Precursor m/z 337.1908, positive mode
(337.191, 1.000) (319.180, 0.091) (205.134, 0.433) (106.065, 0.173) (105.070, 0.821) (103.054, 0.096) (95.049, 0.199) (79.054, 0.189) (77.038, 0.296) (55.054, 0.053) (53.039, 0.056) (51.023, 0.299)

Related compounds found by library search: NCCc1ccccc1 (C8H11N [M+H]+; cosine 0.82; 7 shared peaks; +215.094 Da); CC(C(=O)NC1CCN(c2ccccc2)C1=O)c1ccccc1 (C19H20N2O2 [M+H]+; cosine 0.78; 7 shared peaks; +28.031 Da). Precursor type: [M+H]+. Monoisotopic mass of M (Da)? 336.1838. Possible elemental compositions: C11H22F2N8O2 (+0.4 ppm), C21H24N2O2 (-0.8 ppm), C13H26ClFN6O (-1.6 ppm), C16H24F4N2O (+3.1 ppm), C15H30Cl2N4 (-3.7 ppm); 15 CHNOPSFCl formulas within 5 ppm. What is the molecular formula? C21H24N2O2. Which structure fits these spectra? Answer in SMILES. Cc1cccc(CC(=O)Nc2ccc(C)c(N3CCCCC3=O)c2)c1. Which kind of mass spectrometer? Orbitrap ID-X, MSn scans merged into one pseudo-MS2. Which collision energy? stepped or merged NCE 20/40/45/60.
